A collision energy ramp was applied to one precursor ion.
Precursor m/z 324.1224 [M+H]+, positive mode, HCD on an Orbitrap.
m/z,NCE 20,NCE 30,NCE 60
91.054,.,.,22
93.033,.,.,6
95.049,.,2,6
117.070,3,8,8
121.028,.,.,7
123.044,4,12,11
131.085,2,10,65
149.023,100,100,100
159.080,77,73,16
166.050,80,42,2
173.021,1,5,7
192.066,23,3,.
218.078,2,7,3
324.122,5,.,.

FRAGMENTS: 192.066 C10H10NO3+, 166.050 C8H8NO3+, 159.080 C11H11O+, 149.023 C8H5O3+, 131.085 C10H11+, 123.044 C7H7O2+, 91.054 C7H7+
FORMULA: C19H17NO4
SMILES: C(=O)(NC(C)Cc1cc2ccccc2o1)c1ccc2c(c1)OCO2
